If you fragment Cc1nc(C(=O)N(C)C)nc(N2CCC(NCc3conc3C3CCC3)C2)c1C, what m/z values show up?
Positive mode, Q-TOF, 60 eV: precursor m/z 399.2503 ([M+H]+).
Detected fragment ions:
medium (5-30%): m/z 93.0450 [C5H5N2+] / 134.0720 [C7H8N3+] / 146.0718 [C8H8N3+] / 147.0858 / 157.0762 [C10H9N2+] / 162.0933 [C10H12NO+] / 174.1034 [C10H12N3+] / 175.1001 [C9H11N4+] / 191.1297 [C10H15N4+] / 219.1247 [C11H15N4O+] / 264.1826 [C13H22N5O+]
tall (above 30% of base peak): m/z 163.0985 [C8H11N4+]
CCS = 188.5
